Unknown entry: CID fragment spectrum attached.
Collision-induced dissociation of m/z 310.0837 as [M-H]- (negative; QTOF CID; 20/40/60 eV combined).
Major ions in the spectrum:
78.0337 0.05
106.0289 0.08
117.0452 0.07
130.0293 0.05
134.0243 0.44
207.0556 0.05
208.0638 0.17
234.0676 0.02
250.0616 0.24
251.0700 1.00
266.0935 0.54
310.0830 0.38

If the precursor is [M-H]-, then M = 310.0837 + 1.0073 = 311.0910 Da.
A 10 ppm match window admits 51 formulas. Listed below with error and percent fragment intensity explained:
C9H13N9O2S -1.0 ppm, 100%
C16H13N3O4 +1.2 ppm, 100%
C10H14N7O3P +4.5 ppm, 100%
Tied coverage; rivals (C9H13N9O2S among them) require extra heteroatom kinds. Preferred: C16H13N3O4, +1.2 ppm, RDBE 12.
Fragment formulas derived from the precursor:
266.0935 C15H12N3O2-, loss of carbon dioxide (CO2)
250.0616 C14H8N3O2-, loss of C2H4O2
134.0243 C7H4NO2-, loss of C9H8N2O2
117.0452 C7H5N2-, loss of C9H7NO4
106.0289 C6H4NO-, loss of C10H8N2O3
Note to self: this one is c1(C(=O)Nc2ccc(OC)cc2C(=O)O)cn2ccccc2n1, C16H13N3O4.
